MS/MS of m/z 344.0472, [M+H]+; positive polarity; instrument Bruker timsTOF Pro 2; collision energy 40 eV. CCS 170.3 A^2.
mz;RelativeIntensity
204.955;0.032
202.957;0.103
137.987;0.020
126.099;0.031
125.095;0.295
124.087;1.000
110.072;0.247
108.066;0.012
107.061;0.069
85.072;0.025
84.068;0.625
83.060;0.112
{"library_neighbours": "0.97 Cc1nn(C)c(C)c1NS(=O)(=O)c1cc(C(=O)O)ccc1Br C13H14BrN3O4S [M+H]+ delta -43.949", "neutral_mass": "343.0394", "formula": "C13H14ClN3O4S", "smiles": "Cc1nn(C)c(C)c1NS(=O)(=O)c1ccc(Cl)c(C(=O)O)c1", "name": "2-chloro-5-[(1,3,5-trimethyl-1H-pyrazol-4-yl)sulfamoyl]benzoic acid"}
